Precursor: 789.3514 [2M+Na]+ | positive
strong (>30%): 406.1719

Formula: C19H24F3N3O2
Precursor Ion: C38H48F6N6NaO4+
Instrument: Bruker timsTOF Pro 2
Collision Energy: 20/40/60 eV combined
Ccs: 261.7
